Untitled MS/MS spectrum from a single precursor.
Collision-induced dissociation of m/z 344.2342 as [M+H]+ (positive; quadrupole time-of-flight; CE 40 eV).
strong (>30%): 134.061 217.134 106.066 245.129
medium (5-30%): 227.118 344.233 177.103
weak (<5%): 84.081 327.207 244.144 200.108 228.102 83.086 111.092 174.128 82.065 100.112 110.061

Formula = C20H29N3O2
Groups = amide; tertiary amine; benzene ring; piperidine
Smiles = NC(=O)c1ccc(CN2CCCC(C(=O)NC3CCCCC3)C2)cc1
